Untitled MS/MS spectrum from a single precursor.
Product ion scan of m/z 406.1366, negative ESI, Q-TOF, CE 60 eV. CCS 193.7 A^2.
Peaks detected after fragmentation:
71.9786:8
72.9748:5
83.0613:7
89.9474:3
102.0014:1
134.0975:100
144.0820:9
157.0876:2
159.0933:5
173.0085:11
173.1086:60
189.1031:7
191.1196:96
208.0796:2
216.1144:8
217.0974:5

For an [M-H]- ion, the uncharged species has mass 406.1366 + 1.0073 = 407.1439 Da.
Of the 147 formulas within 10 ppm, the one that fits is C18H25N5O2S2 (-2.7 ppm, RDBE 9).
Product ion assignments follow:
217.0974 C12H13N2O2-, loss of C6H11N3S2
191.1196 C11H15N2O-, loss of C7H9N3OS2
189.1031 C11H13N2O-, loss of C7H11N3OS2
173.1086 C11H13N2-, loss of C7H11N3O2S2
159.0933 C10H11N2-, loss of C8H13N3O2S2
144.0820 C10H10N-, loss of C8H14N4O2S2
134.0975 C9H12N-, loss of C9H12N4O2S2
72.9748 C2HOS-, loss of C16H23N5OS
Substructure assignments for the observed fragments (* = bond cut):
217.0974 *C(=O)NCC(=O)Nc1c(C)cc(C)cc1C
191.1196 *NCC(=O)Nc1c(C)cc(C)cc1C
189.1031 *NCC(=O)Nc1c(C)cc(C)cc1C
134.0975 *Nc1c(C)cc(C)cc1C
Pretty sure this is Cc1cc(C)c(NC(=O)CNC(=O)CSc2nnc(NC(C)C)s2)c(C)c1 - formula checks out as C18H25N5O2S2.
Isomers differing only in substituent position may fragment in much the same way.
